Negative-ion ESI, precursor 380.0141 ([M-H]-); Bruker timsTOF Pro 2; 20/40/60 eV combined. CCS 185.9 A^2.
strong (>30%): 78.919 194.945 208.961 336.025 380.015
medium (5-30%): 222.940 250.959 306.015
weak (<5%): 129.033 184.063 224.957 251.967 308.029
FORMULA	C16H16BrNO5
DIAGNOSTIC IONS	78.919 = bromide
SMILES	c1cc(Br)cc2cc(C(=O)N(CC(=O)O)C3CCOCC3)oc12
